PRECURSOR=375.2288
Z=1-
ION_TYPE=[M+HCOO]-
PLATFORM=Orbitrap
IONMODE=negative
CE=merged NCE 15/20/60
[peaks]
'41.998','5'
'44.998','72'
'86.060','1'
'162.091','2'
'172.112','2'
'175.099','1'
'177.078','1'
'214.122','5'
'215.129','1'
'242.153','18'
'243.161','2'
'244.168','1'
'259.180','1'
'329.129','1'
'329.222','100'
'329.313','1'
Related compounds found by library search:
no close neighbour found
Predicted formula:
C20H30N2O2
PRECURSOR_FORMULA:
C21H31N2O4-
Structurally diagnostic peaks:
41.998 = cyanate
Which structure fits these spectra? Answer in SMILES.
CC(C)NC(=O)C1(c2ccc(NC(=O)C(C)C)cc2)CCCCC1
